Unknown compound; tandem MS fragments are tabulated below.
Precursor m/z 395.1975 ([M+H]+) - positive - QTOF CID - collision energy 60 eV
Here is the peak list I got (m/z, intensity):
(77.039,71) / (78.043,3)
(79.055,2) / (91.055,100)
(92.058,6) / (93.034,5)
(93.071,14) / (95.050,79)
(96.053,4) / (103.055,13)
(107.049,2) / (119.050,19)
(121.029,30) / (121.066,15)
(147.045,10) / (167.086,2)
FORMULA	C23H26N2O4
SMILES	O=C(c1ccccc1OCCOc1ccccc1)N1CCN(C(=O)C2CC2)CC1
